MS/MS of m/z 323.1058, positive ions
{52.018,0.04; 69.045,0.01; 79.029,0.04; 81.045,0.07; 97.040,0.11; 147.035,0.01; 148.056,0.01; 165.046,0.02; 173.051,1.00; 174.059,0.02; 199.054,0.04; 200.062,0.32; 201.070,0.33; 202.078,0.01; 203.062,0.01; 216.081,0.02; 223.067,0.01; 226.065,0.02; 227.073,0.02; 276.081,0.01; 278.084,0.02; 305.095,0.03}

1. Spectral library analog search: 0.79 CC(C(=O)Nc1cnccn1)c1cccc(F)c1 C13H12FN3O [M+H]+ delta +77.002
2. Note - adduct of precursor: [M+H]+
3. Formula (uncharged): C16H11FN6O
4. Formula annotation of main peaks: 200.062 C11H7FN3+; 81.045 C4H5N2+; 79.029 C4H3N2+
5. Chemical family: Benzodiazines
6. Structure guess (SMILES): O=C(NNc1nc2cc(F)ccc2n2cccc12)c1cnccn1
7. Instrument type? Orbitrap ID-X
8. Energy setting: NCE 60%
